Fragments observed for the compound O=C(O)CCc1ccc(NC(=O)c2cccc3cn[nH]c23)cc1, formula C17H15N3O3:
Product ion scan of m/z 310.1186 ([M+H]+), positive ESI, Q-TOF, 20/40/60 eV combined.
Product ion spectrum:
```
90.0340(23) "C6H4N+"
117.0453(26) "C7H5N2+"
145.0404(100) "C8H5N2O+"
292.1080(3) "C17H14N3O2+"
310.1203(2) "C17H16N3O3+"
```
